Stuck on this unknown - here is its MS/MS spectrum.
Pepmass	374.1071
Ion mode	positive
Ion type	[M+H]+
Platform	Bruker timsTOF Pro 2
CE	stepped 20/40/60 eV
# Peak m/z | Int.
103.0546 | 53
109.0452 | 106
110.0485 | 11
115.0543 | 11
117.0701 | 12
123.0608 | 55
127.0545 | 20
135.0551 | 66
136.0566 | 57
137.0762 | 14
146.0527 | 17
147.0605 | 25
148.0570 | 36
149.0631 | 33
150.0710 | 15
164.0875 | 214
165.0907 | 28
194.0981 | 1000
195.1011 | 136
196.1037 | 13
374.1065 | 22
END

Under [M+H]+, neutral M equals 374.1071 - 1.0073 = 373.0998 Da.
117 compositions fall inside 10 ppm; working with C19H17ClFN3O2 (+1.3 ppm; RDBE 12).
Fragment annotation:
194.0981 C11H13FNO+, loss of C8H5ClN2O
164.0875 C10H11FN+, loss of C9H7ClN2O2
149.0631 C9H8FN+, loss of C10H10ClN2O2
148.0570 C9H7FN+, loss of C10H11ClN2O2
136.0566 C8H7FN+, loss of C11H11ClN2O2
123.0608 C8H8F+, loss of C11H10ClN3O2
109.0452 C7H6F+, loss of C12H12ClN3O2; fluorobenzyl
103.0546 C8H7+, loss of C11H11ClFN3O2
Result: 4-{[3-(3-chlorophenyl)-1,2,4-oxadiazol-5-yl]methyl}-2-(3-fluorophenyl)morpholine | C19H17ClFN3O2 | Fc1cccc(C2CN(Cc3nc(-c4cccc(Cl)c4)no3)CCO2)c1
